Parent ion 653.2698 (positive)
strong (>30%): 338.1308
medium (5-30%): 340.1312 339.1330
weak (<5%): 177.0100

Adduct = [2M+Na]+
Formula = C17H21N3OS
Fragments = 338.1308 C17H21N3NaOS+
Smiles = c1(C)csc(CNC(=O)N2Cc3ccccc3CC2CC)n1
Instrument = Bruker timsTOF Pro 2
Collision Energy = 40 eV
Ccs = 249.6
